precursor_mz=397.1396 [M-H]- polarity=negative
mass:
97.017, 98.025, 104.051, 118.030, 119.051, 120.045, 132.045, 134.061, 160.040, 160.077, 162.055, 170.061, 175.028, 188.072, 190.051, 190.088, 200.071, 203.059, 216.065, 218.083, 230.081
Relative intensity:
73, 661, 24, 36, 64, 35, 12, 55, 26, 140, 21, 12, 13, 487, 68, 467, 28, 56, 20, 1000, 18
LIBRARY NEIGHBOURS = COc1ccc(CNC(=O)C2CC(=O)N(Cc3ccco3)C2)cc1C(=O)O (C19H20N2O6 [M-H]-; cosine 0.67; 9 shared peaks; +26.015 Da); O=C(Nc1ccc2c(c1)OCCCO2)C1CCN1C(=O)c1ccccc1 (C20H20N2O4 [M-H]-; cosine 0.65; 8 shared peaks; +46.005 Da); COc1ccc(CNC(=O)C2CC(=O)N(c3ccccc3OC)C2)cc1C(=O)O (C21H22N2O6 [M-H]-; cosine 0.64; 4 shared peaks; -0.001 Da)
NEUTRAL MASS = 398.1478
FORMULA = C21H22N2O6
GROUPS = carboxylic acid; amide; lactam; methoxy; benzene ring
NAME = 2-methoxy-5-({[1-(4-methoxyphenyl)-5-oxopyrrolidin-3-yl]formamido}methyl)benzoic acid
SMILES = COc1ccc(N2CC(C(=O)NCc3ccc(OC)c(C(=O)O)c3)CC2=O)cc1
INSTRUMENT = Bruker timsTOF Pro 2
COLLISION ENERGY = 40 eV
CCS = 194.5
